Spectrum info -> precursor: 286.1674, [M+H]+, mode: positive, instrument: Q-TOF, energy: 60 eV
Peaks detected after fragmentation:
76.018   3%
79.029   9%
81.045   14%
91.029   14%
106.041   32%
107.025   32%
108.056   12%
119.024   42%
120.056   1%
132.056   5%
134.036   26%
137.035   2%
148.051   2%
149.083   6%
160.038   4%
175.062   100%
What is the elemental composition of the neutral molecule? C15H19N5O
Annotation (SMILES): Cc1nc2ccc(NC(=O)NCC3(C4CC4)CC3)cn2n1
